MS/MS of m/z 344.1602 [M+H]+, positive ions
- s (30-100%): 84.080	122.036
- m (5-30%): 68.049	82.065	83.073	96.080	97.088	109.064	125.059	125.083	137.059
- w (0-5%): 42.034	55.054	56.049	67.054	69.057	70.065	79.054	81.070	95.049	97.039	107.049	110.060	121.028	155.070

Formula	C18H21N3O4
Fragments	137.059 C8H9O2+; 125.059 C7H9O2+; 96.080 C6H10N+; 84.080 C5H10N+; 83.073 C5H9N+
Diagnostic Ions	84.080 = tetrahydropyridinium (piperidine type)
Smiles	COc1ccccc1OCC(=O)N1CCCC(Oc2ncccn2)C1
Instrument	Orbitrap ID-X
Collision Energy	60% (normalized)
